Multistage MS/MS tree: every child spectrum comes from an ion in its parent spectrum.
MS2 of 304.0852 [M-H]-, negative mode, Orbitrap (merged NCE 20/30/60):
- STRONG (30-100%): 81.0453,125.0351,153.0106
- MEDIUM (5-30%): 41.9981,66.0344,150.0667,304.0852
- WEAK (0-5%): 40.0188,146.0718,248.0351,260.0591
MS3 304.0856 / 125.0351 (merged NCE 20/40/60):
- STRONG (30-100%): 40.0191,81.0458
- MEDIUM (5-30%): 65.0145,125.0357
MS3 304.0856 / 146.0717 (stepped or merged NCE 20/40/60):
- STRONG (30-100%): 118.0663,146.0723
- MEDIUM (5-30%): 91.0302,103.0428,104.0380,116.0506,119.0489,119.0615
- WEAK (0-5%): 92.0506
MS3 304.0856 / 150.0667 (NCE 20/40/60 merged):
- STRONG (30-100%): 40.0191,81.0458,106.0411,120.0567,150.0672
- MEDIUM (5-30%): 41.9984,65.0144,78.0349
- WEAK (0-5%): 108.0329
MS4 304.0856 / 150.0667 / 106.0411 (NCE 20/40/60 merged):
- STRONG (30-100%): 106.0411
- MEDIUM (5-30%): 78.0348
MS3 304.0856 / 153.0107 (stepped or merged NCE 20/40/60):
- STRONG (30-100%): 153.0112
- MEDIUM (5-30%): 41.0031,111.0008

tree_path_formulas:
C15H15ClN3O2-, minus C7H7ClO2 gives C8H8N3-
C15H15ClN3O2-, minus C8H7ClO gives C7H8N3O-, minus C2H4O gives C5H4N3-
C15H15ClN3O2-, minus C7H9N3O gives C8H6ClO-
Q: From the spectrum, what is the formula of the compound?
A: C15H16ClN3O2
Q: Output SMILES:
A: Cc1cc(C(=O)N2CCOC(c3ccc(Cl)cc3)C2)n[nH]1
